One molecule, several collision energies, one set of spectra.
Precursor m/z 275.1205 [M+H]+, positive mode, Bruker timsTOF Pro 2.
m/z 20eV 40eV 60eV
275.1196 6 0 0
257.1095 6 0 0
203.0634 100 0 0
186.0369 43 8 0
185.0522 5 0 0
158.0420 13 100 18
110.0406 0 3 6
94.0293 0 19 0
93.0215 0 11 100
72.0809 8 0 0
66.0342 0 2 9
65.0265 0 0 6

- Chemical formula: C12H16F2N2O3
- SMILES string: CC(C)(CO)NC(=O)c1cccc(OCC(F)F)n1
